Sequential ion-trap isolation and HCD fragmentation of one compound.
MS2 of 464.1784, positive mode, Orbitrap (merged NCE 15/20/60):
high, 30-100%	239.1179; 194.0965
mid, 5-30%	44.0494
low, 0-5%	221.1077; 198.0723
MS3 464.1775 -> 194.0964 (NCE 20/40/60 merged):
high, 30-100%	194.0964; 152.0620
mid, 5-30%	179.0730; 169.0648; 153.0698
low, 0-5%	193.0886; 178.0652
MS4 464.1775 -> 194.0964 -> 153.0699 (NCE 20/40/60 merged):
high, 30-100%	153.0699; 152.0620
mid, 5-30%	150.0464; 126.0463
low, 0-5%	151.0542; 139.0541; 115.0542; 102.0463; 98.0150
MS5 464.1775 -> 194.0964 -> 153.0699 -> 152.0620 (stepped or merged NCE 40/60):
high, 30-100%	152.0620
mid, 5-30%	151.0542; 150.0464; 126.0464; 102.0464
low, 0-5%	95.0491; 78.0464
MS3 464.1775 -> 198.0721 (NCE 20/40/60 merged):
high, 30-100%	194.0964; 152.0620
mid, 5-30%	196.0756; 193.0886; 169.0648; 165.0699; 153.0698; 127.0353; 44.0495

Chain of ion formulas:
C26H24F2N3O3+ -(C12H12F2N2O3)-> C14H12N+ -(C2H3N)-> C12H9+ -(H)-> C12H8+
C26H24F2N3O3+ -(C16H14N2O2)-> C10H10F2NO+
{"adduct": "[M+H]+", "formula": "C26H23F2N3O3", "class": "Amino acids, peptides, and analogues", "smiles": "CC(NC(=O)Cc1cc(F)cc(F)c1)C(=O)NC1C(=O)N(C)c2ccccc2-c2ccccc21"}
